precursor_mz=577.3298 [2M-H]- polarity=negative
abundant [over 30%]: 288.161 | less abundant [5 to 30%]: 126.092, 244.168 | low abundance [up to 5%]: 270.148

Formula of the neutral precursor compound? C17H23NO3
Determine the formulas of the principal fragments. 288.161 C17H22NO3-; 244.168 C16H22NO-; 126.092 C7H12NO-
Key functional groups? carboxylic acid; amide; benzene ring
Structure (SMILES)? Cc1ccccc1C(C)NC(=O)C1CCCC(C(=O)O)C1
Instrument: Bruker timsTOF Pro 2
CE: stepped 20/40/60 eV
CCS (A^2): 238.9
